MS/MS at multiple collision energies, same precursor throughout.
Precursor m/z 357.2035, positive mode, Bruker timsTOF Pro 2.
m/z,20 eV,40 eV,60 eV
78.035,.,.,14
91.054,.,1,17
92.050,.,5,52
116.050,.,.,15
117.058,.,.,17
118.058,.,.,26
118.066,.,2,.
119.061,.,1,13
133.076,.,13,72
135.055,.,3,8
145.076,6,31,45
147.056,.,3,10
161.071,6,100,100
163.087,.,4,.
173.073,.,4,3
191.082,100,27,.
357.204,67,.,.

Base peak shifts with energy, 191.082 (C10H11N2O2+) first, then 161.071 (C9H9N2O+) at the top of the ramp.
Q: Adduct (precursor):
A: [M+H]+
Q: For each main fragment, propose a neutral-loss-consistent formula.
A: 191.082 C10H11N2O2+, 161.071 C9H9N2O+, 145.076 C9H9N2+, 133.076 C8H9N2+, 119.061 C7H7N2+, 117.058 C8H7N+, 116.050 C8H6N+, 78.035 C5H4N+
Q: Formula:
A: C18H24N6O2
Q: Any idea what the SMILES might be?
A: Cc1cc(N2CCN(C(=O)c3cccnc3N3CCOCC3)CC2)n[nH]1
Q: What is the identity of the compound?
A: 4-{3-[4-(5-methyl-1H-pyrazol-3-yl)piperazine-1-carbonyl]pyridin-2-yl}morpholine
